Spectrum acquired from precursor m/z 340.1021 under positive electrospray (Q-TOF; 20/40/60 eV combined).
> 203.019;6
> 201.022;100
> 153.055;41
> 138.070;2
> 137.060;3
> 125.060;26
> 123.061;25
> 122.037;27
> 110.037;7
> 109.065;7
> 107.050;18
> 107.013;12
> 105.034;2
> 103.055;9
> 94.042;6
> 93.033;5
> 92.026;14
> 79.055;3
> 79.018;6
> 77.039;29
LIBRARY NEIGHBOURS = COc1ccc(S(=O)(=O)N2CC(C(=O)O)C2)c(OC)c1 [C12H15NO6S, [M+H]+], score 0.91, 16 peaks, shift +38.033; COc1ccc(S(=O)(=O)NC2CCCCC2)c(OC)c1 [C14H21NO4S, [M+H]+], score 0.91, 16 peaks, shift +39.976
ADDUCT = [M+H]+
FORMULA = C16H18FNO4S
FRAGMENTS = 201.022 C8H9O4S+; 125.060 C7H9O2+; 123.061 C8H8F+; 122.037 C7H6O2+; 77.039 C6H5+
DIAGNOSTIC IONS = 77.039 = phenyl
RDBE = 8
SMILES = COc1ccc(S(=O)(=O)NCCc2ccc(F)cc2)c(OC)c1
NAME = N-[2-(4-fluorophenyl)ethyl]-2,4-dimethoxybenzene-1-sulfonamide
